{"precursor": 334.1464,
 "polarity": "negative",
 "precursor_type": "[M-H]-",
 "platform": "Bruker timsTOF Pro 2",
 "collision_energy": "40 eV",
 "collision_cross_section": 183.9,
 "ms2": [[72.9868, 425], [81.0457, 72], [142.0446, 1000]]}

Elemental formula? C14H21N7OS. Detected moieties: urea. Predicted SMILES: CCCc1nnc(NC(=O)NCc2nnc3n2CCCCC3)s1.
